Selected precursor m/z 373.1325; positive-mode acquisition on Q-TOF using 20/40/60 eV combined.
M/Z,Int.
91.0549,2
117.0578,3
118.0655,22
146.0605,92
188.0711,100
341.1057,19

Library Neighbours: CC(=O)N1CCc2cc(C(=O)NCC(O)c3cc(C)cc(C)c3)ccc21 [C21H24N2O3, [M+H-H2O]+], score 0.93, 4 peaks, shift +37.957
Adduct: [M+H]+
Formula: C20H21ClN2O3
Fragments: 341.1057 C19H18ClN2O2+; 188.0711 C11H10NO2+; 146.0605 C9H8NO+; 118.0655 C8H8N+; 117.0578 C8H7N+
Smiles: COC(CNC(=O)c1ccc2c(c1)CCN2C(C)=O)c1ccc(Cl)cc1
